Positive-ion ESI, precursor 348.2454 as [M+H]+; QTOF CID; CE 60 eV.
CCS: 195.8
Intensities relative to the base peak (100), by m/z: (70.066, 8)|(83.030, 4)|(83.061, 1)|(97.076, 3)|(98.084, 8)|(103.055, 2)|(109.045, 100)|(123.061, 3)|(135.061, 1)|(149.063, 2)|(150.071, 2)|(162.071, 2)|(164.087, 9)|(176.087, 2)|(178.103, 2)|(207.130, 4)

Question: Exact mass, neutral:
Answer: 347.2373
Question: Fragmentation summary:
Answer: 207.130 C12H16FN2+, 164.087 C10H11FN+, 109.045 C7H6F+, 98.084 C5H10N2+, 70.066 C4H8N+
Question: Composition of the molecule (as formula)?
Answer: C20H30FN3O
Question: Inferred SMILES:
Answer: O=C(CCN1CCN(Cc2ccccc2F)CC1)NC1CCCCC1
